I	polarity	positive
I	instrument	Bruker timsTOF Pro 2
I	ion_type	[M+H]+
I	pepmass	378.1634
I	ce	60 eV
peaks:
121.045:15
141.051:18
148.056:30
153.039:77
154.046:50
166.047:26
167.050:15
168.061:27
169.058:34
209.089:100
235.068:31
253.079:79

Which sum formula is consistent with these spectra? C19H21F2N3O3
Major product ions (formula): 253.079 C12H11F2N2O2+; 235.068 C12H9F2N2O+; 209.089 C11H11F2N2+
Which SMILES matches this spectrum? Cc1nn(-c2ccc(F)cc2F)c(C)c1C(=O)OCC(=O)NC1CCCC1
